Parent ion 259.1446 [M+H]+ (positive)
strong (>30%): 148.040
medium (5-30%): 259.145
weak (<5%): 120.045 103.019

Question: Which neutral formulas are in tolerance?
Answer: C15H18N2O2 (+1.9 ppm), C12H19FN2O3 (-2.5 ppm), C14H23ClO2 (-5.2 ppm); 13 CHNOPSFCl formulas within 10 ppm
Question: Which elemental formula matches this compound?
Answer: C15H18N2O2
Question: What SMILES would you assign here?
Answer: CC1(C2(NC(=O)c3ccc(C(N)=O)cc3)CC2)CC1
Question: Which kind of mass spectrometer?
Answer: Bruker timsTOF Pro 2
Question: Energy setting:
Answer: 20 eV
Question: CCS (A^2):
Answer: 164.9
